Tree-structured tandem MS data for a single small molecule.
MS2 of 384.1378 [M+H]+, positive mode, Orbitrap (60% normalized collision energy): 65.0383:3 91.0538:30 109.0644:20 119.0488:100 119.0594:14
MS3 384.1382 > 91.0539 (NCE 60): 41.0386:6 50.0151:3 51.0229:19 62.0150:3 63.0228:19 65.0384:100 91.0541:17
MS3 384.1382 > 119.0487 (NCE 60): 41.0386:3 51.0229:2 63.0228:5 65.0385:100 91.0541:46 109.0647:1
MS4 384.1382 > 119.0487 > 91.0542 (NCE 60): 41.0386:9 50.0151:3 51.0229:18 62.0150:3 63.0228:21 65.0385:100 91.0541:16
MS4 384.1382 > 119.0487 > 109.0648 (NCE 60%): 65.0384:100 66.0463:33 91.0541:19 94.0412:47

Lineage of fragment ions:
C20H22N3O3S+ -(C13H15N3O3S)-> C7H7+
C20H22N3O3S+ -(C12H15N3O2S)-> C8H7O+ -(CO)-> C7H7+
Question: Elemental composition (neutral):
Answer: C20H21N3O3S
Question: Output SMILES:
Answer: Cc1ccc(C(=O)N2CCC(N=C3NS(=O)(=O)c4ccccc43)CC2)cc1
